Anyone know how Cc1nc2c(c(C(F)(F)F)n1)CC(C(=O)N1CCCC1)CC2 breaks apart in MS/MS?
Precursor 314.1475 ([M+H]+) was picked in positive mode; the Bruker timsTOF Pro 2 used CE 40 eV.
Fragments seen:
72.0809 : 8.1; 98.0604 : 12.8; 118.0651 : 2.4; 154.0465 : 4.0; 174.0530 : 4.3; 195.0736 : 9.4; 213.0635 : 6.2; 215.0797 : 100.0; 243.0746 : 2.9; 274.1349 : 2.8; 294.1421 : 4.0; 314.1477 : 5.2
Collision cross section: 168.5
